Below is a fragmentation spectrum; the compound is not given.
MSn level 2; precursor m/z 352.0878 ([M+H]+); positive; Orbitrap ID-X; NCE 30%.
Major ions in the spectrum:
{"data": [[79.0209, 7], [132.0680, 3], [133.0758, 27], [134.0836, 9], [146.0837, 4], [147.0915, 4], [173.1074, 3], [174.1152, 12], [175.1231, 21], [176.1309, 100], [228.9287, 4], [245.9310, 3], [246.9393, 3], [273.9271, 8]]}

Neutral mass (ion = [M+H]+): 352.0878 - 1.0073 = 351.0805 Da.
Mass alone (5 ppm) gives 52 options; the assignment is C16H18ClN3O2S, error -0.9 ppm, RDBE 9.
Assign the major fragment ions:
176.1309 C11H16N2+, loss of C5H3ClNO2S
175.1231 C11H15N2+, loss of C5H4ClNO2S
174.1152 C11H14N2+, loss of C5H5ClNO2S
134.0836 C8H10N2+, loss of C8H9ClNO2S
133.0758 C8H9N2+, loss of C8H10ClNO2S
Substructures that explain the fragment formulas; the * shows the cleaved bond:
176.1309 *N1CC(C)CN(C)c2ccccc21
175.1231 *N1CC(C)CN(C)c2ccccc21
174.1152 *N1CC(C)CN(C)c2ccccc21
Spectrum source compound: CC1CN(C)c2ccccc2N(S(=O)(=O)c2cncc(Cl)c2)C1, C16H18ClN3O2S.
